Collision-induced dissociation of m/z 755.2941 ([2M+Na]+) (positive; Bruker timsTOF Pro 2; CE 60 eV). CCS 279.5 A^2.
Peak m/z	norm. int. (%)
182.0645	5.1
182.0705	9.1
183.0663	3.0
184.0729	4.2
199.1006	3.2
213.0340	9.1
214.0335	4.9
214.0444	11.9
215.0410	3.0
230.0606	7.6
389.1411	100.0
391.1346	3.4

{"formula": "C20H22N4OS", "smiles": "Cc1nnc(SC(C(=O)Nc2ccccc2)C(C)C)n1-c1ccccc1"}
